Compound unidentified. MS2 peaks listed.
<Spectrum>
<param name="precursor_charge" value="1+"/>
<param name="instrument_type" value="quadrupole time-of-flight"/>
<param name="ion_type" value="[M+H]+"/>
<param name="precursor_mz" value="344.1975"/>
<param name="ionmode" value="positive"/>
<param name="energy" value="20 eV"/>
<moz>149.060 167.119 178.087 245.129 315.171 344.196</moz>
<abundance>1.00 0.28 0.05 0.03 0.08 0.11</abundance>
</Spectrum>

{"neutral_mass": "343.1896", "precursor_ion": "C19H26N3O3+", "fragments": "315.171 C18H23N2O3+; 167.119 C9H15N2O+; 149.060 C9H9O2+", "formula": "C19H25N3O3", "rdbe": "9", "groups": "secondary amine, benzene ring, pyrazole", "smiles": "CCn1cc(C2OCCC2CNCc2ccc3c(c2)OCCO3)cn1"}
